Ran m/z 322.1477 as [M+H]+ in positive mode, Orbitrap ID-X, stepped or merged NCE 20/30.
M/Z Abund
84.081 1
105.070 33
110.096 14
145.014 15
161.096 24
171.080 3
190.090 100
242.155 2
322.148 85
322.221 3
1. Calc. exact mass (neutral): 321.1399
2. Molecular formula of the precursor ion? C17H24NO3S+
3. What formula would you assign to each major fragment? 190.090 C8H16NO2S+; 110.096 C7H12N+; 105.070 C8H9+
4. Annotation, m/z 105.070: C8H9+
5. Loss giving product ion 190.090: C9H8O
6. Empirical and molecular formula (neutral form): C17H23NO3S
7. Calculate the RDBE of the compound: 7
8. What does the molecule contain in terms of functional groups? amide; benzene ring; piperidine; pyrrolidine
9. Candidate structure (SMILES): Cc1cccc(CC(=O)N2C3CCC2CC(S(C)(=O)=O)C3)c1
